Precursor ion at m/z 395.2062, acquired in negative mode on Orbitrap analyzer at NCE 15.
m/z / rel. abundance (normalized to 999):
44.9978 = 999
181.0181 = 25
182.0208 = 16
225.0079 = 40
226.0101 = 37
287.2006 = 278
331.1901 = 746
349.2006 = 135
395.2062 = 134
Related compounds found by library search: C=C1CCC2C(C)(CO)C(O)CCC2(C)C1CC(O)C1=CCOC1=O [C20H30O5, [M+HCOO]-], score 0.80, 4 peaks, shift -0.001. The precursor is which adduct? [M+HCOO]-. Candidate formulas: C20H30O5 (-3.8 ppm), C16H26N6O3 (+3.9 ppm), C16H26F4N4 (-3.9 ppm); 12 CHNOPSFCl formulas within 5 ppm. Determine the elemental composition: C20H30O5. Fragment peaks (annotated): 349.2006 C20H29O5-; 331.1901 C20H27O4-; 287.2006 C19H27O2-; 44.9978 CHO2-. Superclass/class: Lactones / Gamma butyrolactones. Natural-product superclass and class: Terpenoids / Diterpenoids / Labdane diterpenoids. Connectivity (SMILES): C=C1CCC2C(C)(CO)C(O)CCC2(C)C1CC=C1C(=O)OCC1O. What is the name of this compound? Andrographolide. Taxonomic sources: Andrographis paniculata.
